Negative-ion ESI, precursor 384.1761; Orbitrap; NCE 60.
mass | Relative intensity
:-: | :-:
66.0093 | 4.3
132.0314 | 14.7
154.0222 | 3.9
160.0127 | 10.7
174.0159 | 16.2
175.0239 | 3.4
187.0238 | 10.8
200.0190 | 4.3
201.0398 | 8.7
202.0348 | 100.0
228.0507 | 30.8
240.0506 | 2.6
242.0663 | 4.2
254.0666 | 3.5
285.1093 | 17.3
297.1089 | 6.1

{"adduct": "[M-H]-", "candidate_formulas": "C15H33Cl2N5S (0.0 ppm), C16H22F3N7O (-1.1 ppm), C15H26F3N3O5 (+2.4 ppm), C15H29F2N3O4S (-3.4 ppm), C16H28ClN7S (+4.8 ppm); 34 CHNOPSFCl formulas within 5 ppm", "formula": "C16H22F3N7O", "precursor_ion": "C16H21F3N7O-", "fragments": "285.1093 C11H12F3N6-; 228.0507 C8H5F3N5-; 202.0348 C6H3F3N5-; 187.0238 C6H2F3N4-; 132.0314 C5H2N5-", "smiles": "CCCNC(=O)CN1CCC(Nc2cc(C(F)(F)F)nc3ncnn23)CC1"}
